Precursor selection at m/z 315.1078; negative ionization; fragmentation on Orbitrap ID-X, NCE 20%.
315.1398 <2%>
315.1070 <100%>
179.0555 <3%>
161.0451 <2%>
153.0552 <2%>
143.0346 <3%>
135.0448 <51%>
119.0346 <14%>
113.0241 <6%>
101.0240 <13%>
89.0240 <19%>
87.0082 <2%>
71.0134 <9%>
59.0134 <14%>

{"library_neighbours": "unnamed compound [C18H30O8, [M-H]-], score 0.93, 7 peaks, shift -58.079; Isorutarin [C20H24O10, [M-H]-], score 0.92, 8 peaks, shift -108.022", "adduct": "[M-H]-", "candidate_formulas": "C12H22F2O5S (-1.7 ppm), C14H20O8 (-2.3 ppm), C12H20ClF3N2O2 (-4.6 ppm), C10H22ClFN4O2S (+4.7 ppm); 26 CHNOPSFCl formulas within 5 ppm", "formula": "C14H20O8", "fragments": "135.0448 C8H7O2-; 119.0346 C4H7O4-; 101.0240 C4H5O3-; 89.0240 C3H5O3-; 59.0134 C2H3O2-", "neutral_losses": "C6H12O6 (a hexose) to 135.0448", "diagnostic_ions": "113.0241 = hexuronic-acid or hexose ring fragment; 59.0134 = acetate or sugar cross-ring ion", "np_class": "Shikimates and Phenylpropanoids; Phenylethanoids (C6-C2)", "groups": "phenol, alcohol, glycoside, benzene ring", "smiles": "OCC1OC(OCCc2ccc(O)c(O)c2)C(O)C(O)C1O", "name": "dopaol beta-D-glucoside"}
